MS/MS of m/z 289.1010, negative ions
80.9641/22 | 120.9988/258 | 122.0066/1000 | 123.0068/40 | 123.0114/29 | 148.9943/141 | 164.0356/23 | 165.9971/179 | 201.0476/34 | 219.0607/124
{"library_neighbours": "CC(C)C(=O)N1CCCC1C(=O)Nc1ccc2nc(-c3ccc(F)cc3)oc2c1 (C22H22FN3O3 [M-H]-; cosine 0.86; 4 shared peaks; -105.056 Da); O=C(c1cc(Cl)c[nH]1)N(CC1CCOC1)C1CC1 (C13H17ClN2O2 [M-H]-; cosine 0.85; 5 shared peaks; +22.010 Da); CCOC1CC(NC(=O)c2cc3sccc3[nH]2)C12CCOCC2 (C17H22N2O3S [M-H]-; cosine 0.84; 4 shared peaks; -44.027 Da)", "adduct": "[M-H]-", "formula": "C15H18N2O2S", "fragments": "219.0607 C11H11N2OS-; 201.0476 C11H9N2S-; 148.9943 C7H3NOS-; 122.0066 C6H4NS-; 120.9988 C6H3NS-", "rdbe": "8", "groups": "amide; morpholine; thiophene", "smiles": "CC1CN(C(=O)c2cc3sccc3[nH]2)CC2(CCC2)O1", "name": "6-methyl-8-{4H-thieno[3,2-b]pyrrole-5-carbonyl}-5-oxa-8-azaspiro[3.5]nonane", "instrument": "Bruker timsTOF Pro 2", "collision_energy": "40 eV", "ccs": "180.1"}
